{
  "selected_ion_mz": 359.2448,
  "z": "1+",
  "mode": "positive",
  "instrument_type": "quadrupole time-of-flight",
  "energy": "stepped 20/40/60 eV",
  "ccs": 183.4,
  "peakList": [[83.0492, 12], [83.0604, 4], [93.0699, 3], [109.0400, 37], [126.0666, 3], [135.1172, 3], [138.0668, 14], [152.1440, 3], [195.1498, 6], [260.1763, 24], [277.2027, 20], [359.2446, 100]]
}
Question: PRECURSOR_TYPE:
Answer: [M+H]+
Question: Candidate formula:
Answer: C20H30N4O2
Question: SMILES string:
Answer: CC1CC1C(=O)NCC1CCCC12CCN(C(=O)c1nccn1C)CC2
